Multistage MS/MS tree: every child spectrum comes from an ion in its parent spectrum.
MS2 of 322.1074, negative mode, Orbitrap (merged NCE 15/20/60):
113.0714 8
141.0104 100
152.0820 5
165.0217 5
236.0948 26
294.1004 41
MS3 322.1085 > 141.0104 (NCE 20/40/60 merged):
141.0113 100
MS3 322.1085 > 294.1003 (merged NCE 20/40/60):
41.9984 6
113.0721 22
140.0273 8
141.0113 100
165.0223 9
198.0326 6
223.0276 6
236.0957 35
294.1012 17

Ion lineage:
C14H17ClN5O2- -(C7H11N5O)-> C7H6ClO-
C14H17ClN5O2- -(N2)-> C14H17ClN3O2-
Q: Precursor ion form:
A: [M-H]-
Q: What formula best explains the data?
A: C14H18ClN5O2
Q: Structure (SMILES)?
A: O(CC(=O)Nc1nnn(CCCC)n1)c1ccc(Cl)cc1C
